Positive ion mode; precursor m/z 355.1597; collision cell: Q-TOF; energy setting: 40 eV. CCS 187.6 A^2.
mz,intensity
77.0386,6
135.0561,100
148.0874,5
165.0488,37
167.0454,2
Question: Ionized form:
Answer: [M+H]+
Question: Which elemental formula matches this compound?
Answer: C19H22N4OS
Question: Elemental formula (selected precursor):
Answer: C19H23N4OS+
Question: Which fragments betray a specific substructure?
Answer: 77.0386 = phenyl
Question: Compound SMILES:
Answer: CN(C(=O)c1cc(C2CC2)n(C(C)(C)C)n1)c1nc2ccccc2s1
